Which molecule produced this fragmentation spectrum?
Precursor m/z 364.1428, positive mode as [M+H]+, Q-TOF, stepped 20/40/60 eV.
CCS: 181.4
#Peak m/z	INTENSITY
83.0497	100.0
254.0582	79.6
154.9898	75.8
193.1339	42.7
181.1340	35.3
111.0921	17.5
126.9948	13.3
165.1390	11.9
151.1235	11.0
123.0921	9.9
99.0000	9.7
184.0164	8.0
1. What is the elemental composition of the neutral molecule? C18H22ClN3O3
2. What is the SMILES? c1cc(Cl)c(C(=O)NCC2CCOC2c2c(C)nn(C)c2C)cc1O
